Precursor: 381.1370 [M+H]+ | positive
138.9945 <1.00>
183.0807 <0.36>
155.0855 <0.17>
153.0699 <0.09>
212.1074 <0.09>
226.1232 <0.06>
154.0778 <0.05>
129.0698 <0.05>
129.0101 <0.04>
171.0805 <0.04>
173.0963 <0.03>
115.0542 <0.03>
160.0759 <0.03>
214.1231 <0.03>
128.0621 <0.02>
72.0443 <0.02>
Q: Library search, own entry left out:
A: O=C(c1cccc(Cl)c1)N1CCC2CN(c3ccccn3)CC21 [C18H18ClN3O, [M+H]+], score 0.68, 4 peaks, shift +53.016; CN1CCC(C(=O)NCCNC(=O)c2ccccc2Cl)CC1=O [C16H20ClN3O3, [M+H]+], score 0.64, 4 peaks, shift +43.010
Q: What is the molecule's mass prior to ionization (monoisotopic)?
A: 380.1292
Q: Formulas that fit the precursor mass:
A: C9H20ClF3N8O3 (-0.5 ppm), C22H21ClN2O2 (+1.5 ppm), C10H24ClF2N6O3P (-1.8 ppm), C15H23F2N2O5P (-4.1 ppm), C16H23ClF2N2O4 (-4.5 ppm); 67 CHNOPSFCl formulas within 5 ppm
Q: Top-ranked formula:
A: C22H21ClN2O2
Q: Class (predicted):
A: Benzene and substituted derivatives / Benzoyl derivatives
Q: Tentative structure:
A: O=C(c1ccc(Cl)cc1)N1CCC(=Cc2ccc(C3=NCCO3)cc2)CC1
Q: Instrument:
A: Orbitrap ID-X
Q: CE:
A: 60% (normalized)
